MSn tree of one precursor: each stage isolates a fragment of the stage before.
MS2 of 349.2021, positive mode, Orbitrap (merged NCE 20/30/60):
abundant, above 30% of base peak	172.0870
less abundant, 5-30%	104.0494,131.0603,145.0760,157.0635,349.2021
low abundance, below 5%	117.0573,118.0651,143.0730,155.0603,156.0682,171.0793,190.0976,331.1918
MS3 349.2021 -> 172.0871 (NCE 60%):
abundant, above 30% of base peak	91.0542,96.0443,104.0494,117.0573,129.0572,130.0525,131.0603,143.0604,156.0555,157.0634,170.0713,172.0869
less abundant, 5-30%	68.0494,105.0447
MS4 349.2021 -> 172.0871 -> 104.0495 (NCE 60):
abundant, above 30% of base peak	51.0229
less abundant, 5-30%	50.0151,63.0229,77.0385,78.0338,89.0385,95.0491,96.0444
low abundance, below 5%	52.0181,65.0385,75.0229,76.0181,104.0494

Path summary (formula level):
C21H25N4O+ -(C11H15NO)-> C10H10N3+ -(C3H4N2)-> C7H6N+
ADDUCT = [M+H]+
FORMULA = C21H24N4O
SMILES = Cn1cc(CNCC2(O)CCCc3ccccc32)c(-c2ccncc2)n1
